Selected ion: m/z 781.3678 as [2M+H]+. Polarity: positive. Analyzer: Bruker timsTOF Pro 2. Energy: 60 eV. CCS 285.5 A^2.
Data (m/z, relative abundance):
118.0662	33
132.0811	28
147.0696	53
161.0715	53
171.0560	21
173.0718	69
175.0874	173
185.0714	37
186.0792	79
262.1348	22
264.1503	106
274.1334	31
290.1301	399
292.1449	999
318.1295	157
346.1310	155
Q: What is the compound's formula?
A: C21H22N6O2
Q: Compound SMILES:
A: CCNC(=O)N1CCc2ccc(NC(=O)c3cn(-c4cccc(C)c4)nn3)cc21
Q: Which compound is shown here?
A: N-ethyl-6-[1-(3-methylphenyl)-1H-1,2,3-triazole-4-amido]-2,3-dihydro-1H-indole-1-carboxamide
